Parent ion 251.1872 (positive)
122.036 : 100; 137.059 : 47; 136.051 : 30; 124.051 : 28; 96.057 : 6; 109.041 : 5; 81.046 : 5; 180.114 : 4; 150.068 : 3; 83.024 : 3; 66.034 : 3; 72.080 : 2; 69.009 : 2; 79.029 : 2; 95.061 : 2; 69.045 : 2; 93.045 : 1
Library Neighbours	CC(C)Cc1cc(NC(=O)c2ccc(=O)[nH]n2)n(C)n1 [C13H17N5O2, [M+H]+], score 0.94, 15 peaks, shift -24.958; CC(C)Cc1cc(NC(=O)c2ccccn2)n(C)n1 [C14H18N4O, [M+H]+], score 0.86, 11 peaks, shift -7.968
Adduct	[M+H]+
Neutral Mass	250.1794
Formula	C13H22N4O
Fragments	180.114 C9H14N3O+; 137.059 C6H7N3O+; 136.051 C6H6N3O+; 124.051 C5H6N3O+; 122.036 C5H4N3O+; 109.041 C5H5N2O+; 96.057 C4H6N3+; 81.046 C4H5N2+
Smiles	C(=O)(Nc1cc(CC(C)C)nn1C)N1CCCC1
Instrument	Bruker timsTOF Pro 2
Collision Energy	60 eV
Ccs	164.9
